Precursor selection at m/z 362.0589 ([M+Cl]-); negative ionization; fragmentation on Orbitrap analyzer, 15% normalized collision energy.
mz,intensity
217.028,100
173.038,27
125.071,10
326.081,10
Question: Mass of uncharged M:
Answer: 327.0889
Question: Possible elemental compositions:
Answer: C19H15F2NS (+0.5 ppm), C10H18FN3O6S (-1.6 ppm), C13H17N3O5S (+1.9 ppm); 35 CHNOPSFCl formulas within 5 ppm
Question: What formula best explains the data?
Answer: C13H17N3O5S
Question: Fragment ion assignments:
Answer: 326.081 C13H16N3O5S-
Question: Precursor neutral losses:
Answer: ClH (hydrogen chloride) to 326.081
Question: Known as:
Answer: (3,5-DIMETHYL-4-ISOXAZOLYL)METHYL 2-ETHYL-5-METHYL-2H-1,2,6-THIADIAZINE-4-CARBOXYLATE 1,1-DIOXIDE
Question: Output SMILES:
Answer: CCN1C=C(C(=O)OCc2c(C)noc2C)C(C)=NS1(=O)=O
